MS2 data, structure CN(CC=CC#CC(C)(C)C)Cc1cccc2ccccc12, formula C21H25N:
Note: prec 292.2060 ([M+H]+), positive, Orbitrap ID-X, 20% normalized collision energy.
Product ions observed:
<pre>
'141.069','100.0'
'292.206','13.2'
'93.069','12.0'
'44.049','3.3'
'170.096','3.3'
'150.127','2.0'
</pre>
